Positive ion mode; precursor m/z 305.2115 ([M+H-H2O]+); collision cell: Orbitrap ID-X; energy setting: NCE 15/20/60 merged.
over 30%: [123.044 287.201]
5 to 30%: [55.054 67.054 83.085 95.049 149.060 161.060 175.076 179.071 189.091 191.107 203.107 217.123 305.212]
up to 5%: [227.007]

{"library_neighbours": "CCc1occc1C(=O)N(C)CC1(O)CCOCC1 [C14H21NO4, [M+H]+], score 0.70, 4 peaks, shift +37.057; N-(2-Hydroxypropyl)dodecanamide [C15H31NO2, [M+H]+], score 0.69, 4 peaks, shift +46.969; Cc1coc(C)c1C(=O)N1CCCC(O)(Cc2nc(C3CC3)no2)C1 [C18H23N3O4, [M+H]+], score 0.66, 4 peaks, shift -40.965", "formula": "C19H30O4", "class": "Lipids and lipid-like molecules > Fatty Acyls > Fatty alcohols", "smiles": "CC(O)CCCCCCCCCC(=O)Cc1cc(O)cc(O)c1", "name": "1-(3,5-dihydroxyphenyl)-12-hydroxytridecan-2-one"}
